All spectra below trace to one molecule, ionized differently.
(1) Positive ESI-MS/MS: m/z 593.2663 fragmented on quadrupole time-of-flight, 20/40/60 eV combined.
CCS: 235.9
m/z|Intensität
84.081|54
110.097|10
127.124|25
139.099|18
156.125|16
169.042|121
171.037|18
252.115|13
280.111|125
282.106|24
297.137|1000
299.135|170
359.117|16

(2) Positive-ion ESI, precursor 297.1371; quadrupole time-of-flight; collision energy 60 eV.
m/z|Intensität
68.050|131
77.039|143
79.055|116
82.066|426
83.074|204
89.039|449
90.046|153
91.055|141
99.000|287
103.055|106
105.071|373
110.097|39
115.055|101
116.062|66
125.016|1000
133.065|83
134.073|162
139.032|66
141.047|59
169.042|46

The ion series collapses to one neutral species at 296.1295 from 593.2663 as [2M+H]+, 296.1298 from 297.1371 as [M+H]+.
Neutral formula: C15H21ClN2O2. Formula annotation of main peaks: from the [M+H]+ precursor, 125.016 C7H6Cl+; 105.071 C8H9+; 99.000 C5H4Cl+; 89.039 C7H5+; 82.066 C5H8N+. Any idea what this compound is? 1-(4-aminopiperidin-1-yl)-2-(2-chloro-5-methylphenoxy)propan-1-one. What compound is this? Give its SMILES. Cc1ccc(Cl)c(OC(C)C(=O)N2CCC(N)CC2)c1.
